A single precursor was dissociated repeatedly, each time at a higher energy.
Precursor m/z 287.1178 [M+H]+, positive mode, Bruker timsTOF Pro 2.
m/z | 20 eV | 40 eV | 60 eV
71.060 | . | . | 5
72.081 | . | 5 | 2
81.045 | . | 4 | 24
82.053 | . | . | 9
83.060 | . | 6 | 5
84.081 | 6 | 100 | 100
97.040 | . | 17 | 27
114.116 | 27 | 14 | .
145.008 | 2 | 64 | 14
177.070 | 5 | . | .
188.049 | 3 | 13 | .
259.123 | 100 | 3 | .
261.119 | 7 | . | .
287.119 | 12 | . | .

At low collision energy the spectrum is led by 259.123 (C10H19N4O2S+); at high energy, 84.081 (C5H10N+) takes over.
Which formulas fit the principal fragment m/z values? 259.123 C10H19N4O2S+; 188.049 C6H10N3O2S+; 145.008 C4H5N2O2S+; 114.116 C6H14N2+; 97.040 C4H5N2O+; 84.081 C5H10N+; 81.045 C4H5N2+
What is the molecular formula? C11H18N4O3S
Assigned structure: CC(C)C1C(=O)NCCN1S(=O)(=O)c1ccnn1C
